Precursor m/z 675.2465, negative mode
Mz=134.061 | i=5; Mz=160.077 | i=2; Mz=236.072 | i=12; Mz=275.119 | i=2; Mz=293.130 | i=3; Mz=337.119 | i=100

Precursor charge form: [2M-H]-. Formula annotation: C19H18N2O4. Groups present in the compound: carboxylic acid; amide; lactam; benzene ring. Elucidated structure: CN(C(=O)c1cccc(C(=O)O)c1)C1CCN(c2ccccc2)C1=O. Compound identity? 3-[methyl(2-oxo-1-phenylpyrrolidin-3-yl)carbamoyl]benzoic acid. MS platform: Bruker timsTOF Pro 2. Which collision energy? 40 eV. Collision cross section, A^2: 249.7.
